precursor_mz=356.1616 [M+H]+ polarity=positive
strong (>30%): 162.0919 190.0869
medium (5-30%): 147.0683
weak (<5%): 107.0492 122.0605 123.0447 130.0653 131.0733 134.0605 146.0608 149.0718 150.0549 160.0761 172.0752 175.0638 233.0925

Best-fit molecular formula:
C19H21N3O4
Interpreted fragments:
190.0869 C11H12NO2+; 162.0919 C10H12NO+; 147.0683 C9H9NO+
Structure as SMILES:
COc1cccc(N2CC(NC(=O)c3noc4c3CCCC4)CC2=O)c1
Instrument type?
Bruker timsTOF Pro 2
Which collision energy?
40 eV
CCS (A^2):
188.9
